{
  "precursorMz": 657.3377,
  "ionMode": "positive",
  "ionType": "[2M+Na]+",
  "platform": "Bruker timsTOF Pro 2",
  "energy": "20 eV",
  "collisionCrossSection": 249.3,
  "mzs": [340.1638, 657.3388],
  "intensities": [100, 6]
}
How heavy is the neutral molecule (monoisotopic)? 317.1739. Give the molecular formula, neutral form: C17H23N3O3. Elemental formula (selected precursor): C34H46N6NaO6+. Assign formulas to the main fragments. 340.1638 C17H23N3NaO3+.
